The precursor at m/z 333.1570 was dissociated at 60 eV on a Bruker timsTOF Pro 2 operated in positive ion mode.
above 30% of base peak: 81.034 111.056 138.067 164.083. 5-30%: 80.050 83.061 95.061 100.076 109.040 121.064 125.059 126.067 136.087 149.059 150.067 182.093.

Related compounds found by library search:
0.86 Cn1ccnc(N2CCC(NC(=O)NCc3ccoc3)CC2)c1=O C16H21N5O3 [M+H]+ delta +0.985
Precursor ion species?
[M+H]+
Formulas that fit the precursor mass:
C10H26Cl2N6O2 (+0.9 ppm), C16H20N4O4 (+3.8 ppm), C14H25F4O2P (-9.4 ppm); 50 CHNOPSFCl formulas within 10 ppm
Chemical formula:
C16H20N4O4
Signature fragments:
100.076 = methylene-morpholinium
List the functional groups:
amide; morpholine; furan
Identified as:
3-[({4-[2-(furan-3-yl)acetyl]morpholin-2-yl}methyl)amino]-1-methyl-1,2-dihydropyrazin-2-one
Candidate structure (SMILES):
Cn1ccnc(NCC2CN(C(=O)Cc3ccoc3)CCO2)c1=O
